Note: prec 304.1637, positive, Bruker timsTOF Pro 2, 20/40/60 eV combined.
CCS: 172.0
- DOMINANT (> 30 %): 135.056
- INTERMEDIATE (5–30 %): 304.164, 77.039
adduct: [M+H]+
neutral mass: 303.1558
precursor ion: C14H21F3N3O+
fragments: 135.056 C7H7N2O+
formula: C14H20F3N3O
rdbe: 5
groups: amide, pyrazole, trifluoromethyl
smiles: CC(C)(C)CC(NC(=O)c1cc(C2CC2)[nH]n1)C(F)(F)F
